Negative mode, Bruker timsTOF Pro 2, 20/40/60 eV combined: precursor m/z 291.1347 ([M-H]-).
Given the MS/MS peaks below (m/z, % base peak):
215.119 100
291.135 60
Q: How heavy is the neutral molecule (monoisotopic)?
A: 292.1423
Q: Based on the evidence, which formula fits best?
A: C15H20N2O4
Q: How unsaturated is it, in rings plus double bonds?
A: 7
Q: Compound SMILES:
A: COCC1(C(=O)O)CCCN1Cc1cccc(C(N)=O)c1
Q: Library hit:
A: 1-[(3-carbamoylphenyl)methyl]-2-(methoxymethyl)pyrrolidine-2-carboxylic acid
